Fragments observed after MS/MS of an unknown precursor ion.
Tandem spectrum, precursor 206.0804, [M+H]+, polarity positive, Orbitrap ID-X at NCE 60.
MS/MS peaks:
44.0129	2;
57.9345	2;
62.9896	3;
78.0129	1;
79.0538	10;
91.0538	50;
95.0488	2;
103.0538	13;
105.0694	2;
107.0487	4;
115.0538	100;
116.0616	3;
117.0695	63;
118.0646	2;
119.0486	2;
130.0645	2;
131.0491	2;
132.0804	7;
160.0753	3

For [M+H]+ the neutral molecule weighs 206.0804 - 1.0073 = 205.0731.
Candidate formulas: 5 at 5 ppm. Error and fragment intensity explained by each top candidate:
C6H12ClN5O +0.4 ppm, 6%
C5H12N5O2P +1.3 ppm, 92%
C6H11F4NO2 +2.6 ppm, 0%
C9H13F2NS -2.7 ppm, 23%
C11H11NO3 -3.8 ppm, 97%
The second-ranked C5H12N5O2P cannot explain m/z 130.0645, whereas C11H11NO3 assigns it as C9H8N+.
Record: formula C11H11NO3; mass accuracy -3.8 ppm; RDBE 7; chosen by fragment support.
Main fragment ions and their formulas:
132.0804 C9H10N+, loss of C2H2O3
117.0695 C9H9+, loss of C2H3NO3
115.0538 C9H7+, loss of C2H5NO3
107.0487 C7H7O+, loss of C4H5NO2
103.0538 C8H7+, loss of C3H5NO3
91.0538 C7H7+, loss of C4H5NO3
79.0538 C6H7+, loss of C5H5NO3
Rough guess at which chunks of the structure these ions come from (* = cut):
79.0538 *c1ccccc1
Conclusion: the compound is O=C1CC(C(=O)O)(c2ccccc2)CN1, formula C11H11NO3.
